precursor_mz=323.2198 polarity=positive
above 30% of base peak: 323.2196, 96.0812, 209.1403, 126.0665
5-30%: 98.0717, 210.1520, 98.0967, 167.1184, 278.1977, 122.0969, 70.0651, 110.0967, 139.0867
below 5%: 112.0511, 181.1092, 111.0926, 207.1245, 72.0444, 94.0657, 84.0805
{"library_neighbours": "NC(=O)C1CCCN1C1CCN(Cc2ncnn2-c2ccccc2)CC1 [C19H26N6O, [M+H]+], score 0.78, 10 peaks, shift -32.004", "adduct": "[M+H]+", "formula": "C15H26N6O2", "diagnostic_ions": "70.0651 = pyrrolinium (proline/pyrrolidine immonium)", "name": "1-(1-{[3-(dimethylamino)-1,2,4-oxadiazol-5-yl]methyl}piperidin-4-yl)pyrrolidine-2-carboxamide", "smiles": "N1(C2CCN(Cc3nc(N(C)C)no3)CC2)CCCC1C(N)=O", "instrument": "Bruker timsTOF Pro 2", "collision_energy": "stepped 20/40/60 eV", "ccs": "174.7"}
